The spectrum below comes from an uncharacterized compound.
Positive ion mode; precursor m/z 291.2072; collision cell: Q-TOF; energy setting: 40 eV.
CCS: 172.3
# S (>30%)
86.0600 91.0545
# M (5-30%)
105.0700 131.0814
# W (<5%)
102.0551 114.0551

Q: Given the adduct [M+H]+, what is the neutral mass? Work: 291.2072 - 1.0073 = 290.1999 Da.
10 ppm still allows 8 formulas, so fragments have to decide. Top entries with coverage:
C10H26N8S -0.7 ppm, 0%
C17H26N2O2 +1.7 ppm, 100%
C14H27FN2O3 -2.2 ppm, 50%
C10H23FN8O +7.0 ppm, 44%
C14H30N2O2S -9.9 ppm, 50%
The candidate C17H26N2O2 wins on explained fragment intensity; error +1.7 ppm, RDBE 6.
Going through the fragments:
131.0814 C5H11N2O2+, loss of C12H16
105.0700 C8H9+, loss of C9H18N2O2
102.0551 C4H8NO2+, loss of C13H19N
91.0545 C7H7+, loss of C10H20N2O2; benzyl/tropylium
86.0600 C4H8NO+, loss of C13H19NO
Likely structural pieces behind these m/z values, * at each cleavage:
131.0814 *NC(=O)C1CNCCO1
105.0700 *CCc1ccccc1
91.0545 *Cc1ccccc1
86.0600 *C1CNCCO1
Conclusion: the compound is CCCC(CCc1ccccc1)NC(=O)C1CNCCO1, formula C17H26N2O2.
